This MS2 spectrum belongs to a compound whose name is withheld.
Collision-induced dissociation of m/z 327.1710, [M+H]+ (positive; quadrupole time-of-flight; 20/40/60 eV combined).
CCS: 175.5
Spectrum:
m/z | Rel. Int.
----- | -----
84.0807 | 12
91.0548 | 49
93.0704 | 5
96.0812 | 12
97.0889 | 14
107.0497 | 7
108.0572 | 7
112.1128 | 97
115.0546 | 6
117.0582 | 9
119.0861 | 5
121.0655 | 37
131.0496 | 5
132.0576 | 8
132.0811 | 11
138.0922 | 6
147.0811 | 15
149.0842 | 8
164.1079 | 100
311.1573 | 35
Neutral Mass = 326.1630
Precursor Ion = C19H23N2O3+
Fragments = 164.1079 C10H14NO+; 147.0811 C10H11O+; 132.0811 C9H10N+; 121.0655 C8H9O+; 91.0548 C7H7+
Diagnostic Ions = 91.0548 = benzyl/tropylium
Formula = C19H22N2O3
Rdbe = 10
Groups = phenol, methoxy, urea, benzene ring
Smiles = c1(CCNC(=O)NC2CC2c2ccccc2OC)cccc(O)c1
